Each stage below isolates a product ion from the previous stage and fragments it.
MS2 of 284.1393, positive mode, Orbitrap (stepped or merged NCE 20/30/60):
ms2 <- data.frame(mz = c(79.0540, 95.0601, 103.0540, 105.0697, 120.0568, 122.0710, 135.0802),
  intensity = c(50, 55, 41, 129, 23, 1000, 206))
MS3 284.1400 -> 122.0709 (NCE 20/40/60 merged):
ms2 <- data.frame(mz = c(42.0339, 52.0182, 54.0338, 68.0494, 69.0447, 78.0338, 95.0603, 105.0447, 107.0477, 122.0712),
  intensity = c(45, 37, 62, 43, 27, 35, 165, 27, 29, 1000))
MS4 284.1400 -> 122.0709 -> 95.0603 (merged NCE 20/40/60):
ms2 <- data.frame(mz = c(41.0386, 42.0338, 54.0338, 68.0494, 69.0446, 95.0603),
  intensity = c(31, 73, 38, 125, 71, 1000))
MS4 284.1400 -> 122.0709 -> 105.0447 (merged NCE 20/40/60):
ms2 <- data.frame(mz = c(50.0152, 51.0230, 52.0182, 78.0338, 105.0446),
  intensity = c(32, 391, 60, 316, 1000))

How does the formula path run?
C16H18N3O2+ -(C10H10O2)-> C6H8N3+ -(CHN)-> C5H7N2+
C16H18N3O2+ -(C10H10O2)-> C6H8N3+ -(H3N)-> C6H5N2+
adduct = [M+H-H2O]+
formula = C16H19N3O3
smiles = CCc1onc(C)c1NC(=O)N1CCc2ccc(O)cc2C1
